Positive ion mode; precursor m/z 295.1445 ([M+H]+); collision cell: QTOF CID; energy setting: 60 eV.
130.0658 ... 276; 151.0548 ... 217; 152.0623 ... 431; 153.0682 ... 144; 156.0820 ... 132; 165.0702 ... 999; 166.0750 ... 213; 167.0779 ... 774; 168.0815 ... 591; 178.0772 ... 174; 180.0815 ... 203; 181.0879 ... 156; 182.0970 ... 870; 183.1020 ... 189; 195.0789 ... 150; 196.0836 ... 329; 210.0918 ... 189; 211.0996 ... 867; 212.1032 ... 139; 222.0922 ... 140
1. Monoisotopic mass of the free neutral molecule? 294.1368
2. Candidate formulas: C9H20FN6O2P (+1.0 ppm), C11H18N8S (-1.0 ppm), C18H18N2O2 (+1.3 ppm), C16H23O3P (-4.3 ppm), C13H18F4N2O (+5.8 ppm); 25 CHNOPSFCl formulas within 10 ppm
3. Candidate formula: C18H18N2O2
4. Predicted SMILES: O=C1NCCC1Nc1cccc(-c2ccc3c(c2)CCO3)c1
